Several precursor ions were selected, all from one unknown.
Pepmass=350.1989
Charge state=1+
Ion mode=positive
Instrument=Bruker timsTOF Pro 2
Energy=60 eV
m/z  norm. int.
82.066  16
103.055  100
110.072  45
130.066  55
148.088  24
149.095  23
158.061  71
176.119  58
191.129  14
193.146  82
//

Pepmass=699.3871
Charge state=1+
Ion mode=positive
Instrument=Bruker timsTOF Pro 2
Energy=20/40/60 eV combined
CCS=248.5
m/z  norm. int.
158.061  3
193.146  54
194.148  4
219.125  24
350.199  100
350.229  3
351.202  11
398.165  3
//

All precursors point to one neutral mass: 349.1916 from 350.1989 as [M+H]+, 349.1899 from 699.3871 as [2M+H]+.
Neutral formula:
C20H23N5O
Assign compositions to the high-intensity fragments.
from the [M+H]+ precursor, 193.146 C10H17N4+, 176.119 C10H14N3+, 158.061 C10H8NO+, 130.066 C9H8N+, 110.072 C5H8N3+
Predicted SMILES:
Cc1ccc2[nH]c(C(=O)N3CCC(c4nnc5n4CCC5)CC3)cc2c1
